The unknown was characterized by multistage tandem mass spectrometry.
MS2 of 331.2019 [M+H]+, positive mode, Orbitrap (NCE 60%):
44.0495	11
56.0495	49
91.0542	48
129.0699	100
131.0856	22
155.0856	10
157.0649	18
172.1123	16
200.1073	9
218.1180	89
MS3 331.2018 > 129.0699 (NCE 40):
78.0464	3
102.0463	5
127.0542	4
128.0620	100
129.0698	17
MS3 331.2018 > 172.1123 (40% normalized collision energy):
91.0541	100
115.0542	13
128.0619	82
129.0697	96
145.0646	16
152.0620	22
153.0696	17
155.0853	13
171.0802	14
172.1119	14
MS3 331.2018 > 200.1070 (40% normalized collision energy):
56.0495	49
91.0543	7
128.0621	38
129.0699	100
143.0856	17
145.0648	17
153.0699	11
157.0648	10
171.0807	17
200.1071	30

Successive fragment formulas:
C19H27N2O3+ -(C9H18N2O3)-> C10H9+
C19H27N2O3+ -(C7H13NO3)-> C12H14N+
C19H27N2O3+ -(C6H13NO2)-> C13H14NO+
FORMULA	C19H26N2O3
SMILES	CC(C(=O)NC1CCCC1)N1CC(C(=O)O)C(c2ccccc2)C1
